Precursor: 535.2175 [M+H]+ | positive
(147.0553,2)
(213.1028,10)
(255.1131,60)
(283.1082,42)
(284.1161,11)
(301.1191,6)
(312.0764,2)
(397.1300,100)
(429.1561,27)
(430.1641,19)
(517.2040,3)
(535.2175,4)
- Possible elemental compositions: C16H30F4N10O4S (-1.1 ppm), C26H35ClF4N2OS (+1.4 ppm), C28H30N4O7 (-2.3 ppm), C15H32ClFN10O8 (+4.7 ppm); 218 CHNOPSFCl formulas within 5 ppm
- Best-fit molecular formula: C28H30N4O7
- What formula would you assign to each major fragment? 397.1300 C23H17N4O3+, 283.1082 C16H15N2O3+, 255.1131 C15H15N2O2+
- To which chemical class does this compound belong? Carboxylic acids and derivatives / Amino acids, peptides, and analogues
- Groups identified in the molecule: ester, lactam, methoxy, benzene ring, pyrimidine
- Putative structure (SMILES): COC(=O)C(CC1(OC(=O)C(C)C)c2ccccc2N2C(=O)C(C)(C)N(O)C21)n1cnc2ccccc2c1=O
- Which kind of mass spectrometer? Orbitrap ID-X
- Energy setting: 15% (normalized)
